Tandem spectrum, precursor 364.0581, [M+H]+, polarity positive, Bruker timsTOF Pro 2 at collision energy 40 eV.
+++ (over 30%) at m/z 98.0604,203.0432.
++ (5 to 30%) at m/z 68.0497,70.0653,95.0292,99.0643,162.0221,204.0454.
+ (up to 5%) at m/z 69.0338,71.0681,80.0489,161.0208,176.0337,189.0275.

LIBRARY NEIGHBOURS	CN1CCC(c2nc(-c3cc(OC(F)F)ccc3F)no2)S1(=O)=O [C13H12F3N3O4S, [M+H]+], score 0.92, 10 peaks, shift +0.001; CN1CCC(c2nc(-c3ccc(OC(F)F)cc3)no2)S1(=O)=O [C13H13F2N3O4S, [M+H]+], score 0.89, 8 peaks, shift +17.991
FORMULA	C13H12F3N3O4S
FRAGMENTS	203.0432 C8H6F3N2O+, 70.0653 C4H8N+, 68.0497 C4H6N+
SMILES	CN1CCC(c2nc(-c3ccc(OC(F)(F)F)cc3)no2)S1(=O)=O
